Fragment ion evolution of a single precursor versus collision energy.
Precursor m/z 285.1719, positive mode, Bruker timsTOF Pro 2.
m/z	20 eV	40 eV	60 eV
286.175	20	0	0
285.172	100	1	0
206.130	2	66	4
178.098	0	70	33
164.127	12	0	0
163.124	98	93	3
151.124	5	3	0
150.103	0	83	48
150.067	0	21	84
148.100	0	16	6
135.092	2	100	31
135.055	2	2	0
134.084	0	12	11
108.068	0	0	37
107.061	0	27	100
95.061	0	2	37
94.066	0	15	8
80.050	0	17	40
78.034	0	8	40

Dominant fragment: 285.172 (C16H21N4O+) at low energy, 107.061 (C6H7N2+) at high energy.
1. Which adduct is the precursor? [M+H]+
2. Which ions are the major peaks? 206.130 C11H16N3O+; 178.098 C9H12N3O+; 163.124 C10H15N2+; 150.103 C8H12N3+; 148.100 C9H12N2+; 135.092 C8H11N2+; 134.084 C8H10N2+; 108.068 C6H8N2+
3. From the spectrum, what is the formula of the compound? C16H20N4O
4. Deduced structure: CCN(CC)c1ccc(CNC(=O)c2ccccn2)cn1
